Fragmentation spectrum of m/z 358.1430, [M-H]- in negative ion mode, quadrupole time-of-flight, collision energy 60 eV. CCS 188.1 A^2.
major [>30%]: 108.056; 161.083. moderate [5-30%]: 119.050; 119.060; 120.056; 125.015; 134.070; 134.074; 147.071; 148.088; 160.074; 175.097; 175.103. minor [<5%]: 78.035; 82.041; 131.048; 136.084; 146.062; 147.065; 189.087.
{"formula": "C18H22ClN5O", "smiles": "Cc1nnc(C2CN(C)CC23CN(C(=O)c2ccc(Cl)cc2C)C3)[nH]1"}
